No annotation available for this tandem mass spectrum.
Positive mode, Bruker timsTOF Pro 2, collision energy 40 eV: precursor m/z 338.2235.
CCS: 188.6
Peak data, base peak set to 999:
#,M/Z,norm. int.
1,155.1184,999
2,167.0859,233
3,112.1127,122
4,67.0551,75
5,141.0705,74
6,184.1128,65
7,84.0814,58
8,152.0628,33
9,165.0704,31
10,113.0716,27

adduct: [M+H]+
formula: C21H27N3O
smiles: CN(C)C1CC(CNC(=O)NC2CC2c2ccc3ccccc3c2)C1
